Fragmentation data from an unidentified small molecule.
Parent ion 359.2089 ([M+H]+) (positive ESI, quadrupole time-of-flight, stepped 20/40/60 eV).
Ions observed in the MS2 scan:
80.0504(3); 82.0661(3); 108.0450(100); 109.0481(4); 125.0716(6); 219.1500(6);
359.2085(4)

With [M+H]+ as the ion type, we get M = 359.2089 - 1.0073 = 358.2016.
With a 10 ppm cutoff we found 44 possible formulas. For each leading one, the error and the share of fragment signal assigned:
C16H27FN4O4 0.0 ppm, 100%
C17H31N2O4P -1.5 ppm, 100%
C19H26N4O3 +3.2 ppm, 100%
Parsimony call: C19H26N4O3 (+3.2 ppm, RDBE 9) beats C16H27FN4O4, which covers the fragments equally but needs more heteroatom kinds.
Fragment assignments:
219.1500 C13H19N2O+, loss of C6H8N2O2
125.0716 C6H9N2O+, loss of C13H18N2O2
108.0450 C6H6NO+, loss of C13H21N3O2
82.0661 C5H8N+, loss of C14H19N3O3
80.0504 C5H6N+, loss of C14H21N3O3
Fragments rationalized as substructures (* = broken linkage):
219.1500 *C1(NC(=O)c2ccn(C)c2)CCCCCC1
125.0716 *NC(=O)c1ccn(C)c1
108.0450 *C(=O)c1ccn(C)c1
82.0661 *c1ccn(C)c1
All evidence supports C19H26N4O3 with the connectivity Cn1ccc(C(=O)NC2(c3noc(C4CCCO4)n3)CCCCCC2)c1.
Isomers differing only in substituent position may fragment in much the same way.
